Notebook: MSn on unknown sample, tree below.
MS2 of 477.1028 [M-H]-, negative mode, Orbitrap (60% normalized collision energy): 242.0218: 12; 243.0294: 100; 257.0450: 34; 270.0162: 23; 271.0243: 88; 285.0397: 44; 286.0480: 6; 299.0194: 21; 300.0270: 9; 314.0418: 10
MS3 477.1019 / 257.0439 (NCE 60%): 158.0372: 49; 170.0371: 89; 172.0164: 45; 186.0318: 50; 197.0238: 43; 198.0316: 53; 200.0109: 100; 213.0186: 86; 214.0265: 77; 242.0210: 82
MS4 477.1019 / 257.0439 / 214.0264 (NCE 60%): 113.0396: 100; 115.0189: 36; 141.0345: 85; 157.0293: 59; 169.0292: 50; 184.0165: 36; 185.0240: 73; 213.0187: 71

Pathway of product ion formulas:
C22H21O12-, minus C8H12O7 gives C14H9O5-, minus C2H3O gives C12H6O4-
{"formula": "C22H22O12", "np_class": "Shikimates and Phenylpropanoids; Flavonoids", "name": "isorhamnetin-3-O-glucoside", "smiles": "COc1cc(-c2oc3cc(O)cc(O)c3c(=O)c2OC2OC(CO)C(O)C(O)C2O)ccc1O", "reported_from": "Ginkgo biloba, Brassica rapa, Anthyllis onobrychoides, among others"}
